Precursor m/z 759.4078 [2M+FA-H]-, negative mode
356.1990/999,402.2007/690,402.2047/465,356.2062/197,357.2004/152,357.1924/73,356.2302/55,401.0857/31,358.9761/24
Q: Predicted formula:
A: C20H27N3O3
Q: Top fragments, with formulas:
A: 356.1990 C20H26N3O3-
Q: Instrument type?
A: Bruker timsTOF Pro 2
Q: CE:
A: 20 eV
Q: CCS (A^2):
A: 271.0
